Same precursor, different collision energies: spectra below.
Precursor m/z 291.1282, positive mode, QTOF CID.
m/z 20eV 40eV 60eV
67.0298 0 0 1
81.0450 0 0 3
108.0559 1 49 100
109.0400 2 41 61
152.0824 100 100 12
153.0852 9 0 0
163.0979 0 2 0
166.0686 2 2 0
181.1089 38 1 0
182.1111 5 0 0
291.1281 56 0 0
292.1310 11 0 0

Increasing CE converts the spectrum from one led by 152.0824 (C7H10N3O+) to one led by 108.0559 (C5H6N3+).
adduct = [M+H]+
fragments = 181.1089 C8H13N4O+, 152.0824 C7H10N3O+, 109.0400 C5H5N2O+, 108.0559 C5H6N3+
formula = C14H18N4OS
smiles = C1Cc2sccc2CN1CCNC(=O)c1cc(C)n[nH]1
